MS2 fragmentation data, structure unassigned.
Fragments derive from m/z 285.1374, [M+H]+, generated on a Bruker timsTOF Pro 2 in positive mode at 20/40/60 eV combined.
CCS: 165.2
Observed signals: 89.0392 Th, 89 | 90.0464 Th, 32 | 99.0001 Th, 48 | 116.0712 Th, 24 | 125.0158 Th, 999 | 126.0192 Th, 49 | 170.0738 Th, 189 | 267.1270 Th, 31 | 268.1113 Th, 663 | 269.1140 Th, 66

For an [M+H]+ ion, the uncharged species has mass 285.1374 - 1.0073 = 284.1301 Da.
There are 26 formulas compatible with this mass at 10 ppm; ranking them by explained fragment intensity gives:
C15H16N4O2 +9.8 ppm, 98%
C14H21ClN2O2 +3.4 ppm, 97%
C13H21N2O3P +4.0 ppm, 97%
In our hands C14H21ClN2O2 and C15H16N4O2 covered the product ions equally; we went with C14H21ClN2O2 (+3.4 ppm, RDBE 5).
How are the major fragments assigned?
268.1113 C14H19ClNO2+, loss of ammonia (H3N)
267.1270 C14H20ClN2O+, loss of water (H2O)
170.0738 C9H13ClN+, loss of C5H9NO2
125.0158 C7H6Cl+, loss of C7H16N2O2; chlorobenzyl
89.0392 C7H5+, loss of C7H17ClN2O2
Structure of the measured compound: 4-amino-N-[(2-chlorophenyl)methyl]-N-ethyl-3-(hydroxymethyl)butanamide, C14H21ClN2O2, CCN(Cc1ccccc1Cl)C(=O)CC(CN)CO.
